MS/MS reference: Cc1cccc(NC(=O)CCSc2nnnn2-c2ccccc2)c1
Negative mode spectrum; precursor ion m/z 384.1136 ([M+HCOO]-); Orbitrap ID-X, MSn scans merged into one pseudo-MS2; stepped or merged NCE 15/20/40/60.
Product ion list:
abundant [> 30 %] at m/z 42.0096 / 177.0236 [C7H5N4S-].
less abundant [5–30 %] at m/z 44.9978 / 57.9756 / 117.0459.
